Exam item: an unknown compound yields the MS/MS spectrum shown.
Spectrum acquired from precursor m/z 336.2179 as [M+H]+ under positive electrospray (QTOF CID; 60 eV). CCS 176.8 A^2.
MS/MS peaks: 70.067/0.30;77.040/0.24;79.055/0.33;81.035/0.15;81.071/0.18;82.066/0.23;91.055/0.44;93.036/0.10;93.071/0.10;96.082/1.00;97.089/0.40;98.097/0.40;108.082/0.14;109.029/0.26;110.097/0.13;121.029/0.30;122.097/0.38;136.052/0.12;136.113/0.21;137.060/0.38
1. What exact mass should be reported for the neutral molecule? 335.2097
2. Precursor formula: C19H30NO4+
3. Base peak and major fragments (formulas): 137.060 C8H9O2+, 122.097 C8H12N+, 121.029 C7H5O2+, 98.097 C6H12N+, 96.082 C6H10N+, 91.055 C7H7+, 79.055 C6H7+, 70.067 C4H8N+
4. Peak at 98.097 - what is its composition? C6H12N+
5. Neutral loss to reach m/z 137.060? C11H21NO2
6. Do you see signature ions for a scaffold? 77.040 = phenyl, 70.067 = pyrrolinium (proline/pyrrolidine immonium)
7. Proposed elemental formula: C19H29NO4
8. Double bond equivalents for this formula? 6
9. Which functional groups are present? alcohol; tertiary amine; benzene ring; pyrrolidine
10. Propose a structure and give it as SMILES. CCOc1ccccc1OCCN1CCCC1C1COCCC1O
